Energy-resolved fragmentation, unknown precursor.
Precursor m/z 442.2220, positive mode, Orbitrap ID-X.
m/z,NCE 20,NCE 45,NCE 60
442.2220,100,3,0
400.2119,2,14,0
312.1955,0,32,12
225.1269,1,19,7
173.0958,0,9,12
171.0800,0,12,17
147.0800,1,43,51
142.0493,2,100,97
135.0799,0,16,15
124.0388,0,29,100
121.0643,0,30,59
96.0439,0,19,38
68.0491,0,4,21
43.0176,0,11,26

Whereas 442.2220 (C25H32NO6+) is the most intense fragment under gentle conditions, 124.0388 (C6H6NO2+) prevails under harsh ones.
Question: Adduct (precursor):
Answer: [M+H]+
Question: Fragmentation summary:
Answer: 400.2119 C23H30NO5+; 312.1955 C20H26NO2+; 225.1269 C16H17O+; 173.0958 C12H13O+; 171.0800 C12H11O+; 147.0800 C10H11O+; 142.0493 C6H8NO3+; 135.0799 C9H11O+
Question: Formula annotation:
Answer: C25H31NO6
Question: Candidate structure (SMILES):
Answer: CC(=O)OCC(=O)C12N=C(C)OC1CC1C3CCC4=CC(=O)C=CC4(C)C3C(O)CC12C
Question: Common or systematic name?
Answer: Deflazacort
